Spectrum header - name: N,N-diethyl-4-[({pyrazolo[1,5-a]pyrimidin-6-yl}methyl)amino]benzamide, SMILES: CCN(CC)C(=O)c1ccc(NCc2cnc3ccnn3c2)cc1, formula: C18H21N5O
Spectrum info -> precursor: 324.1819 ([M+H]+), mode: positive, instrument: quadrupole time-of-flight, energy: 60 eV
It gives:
TALL (> 30 %)	105.045	132.056
MEDIUM (5–30 %)	78.035
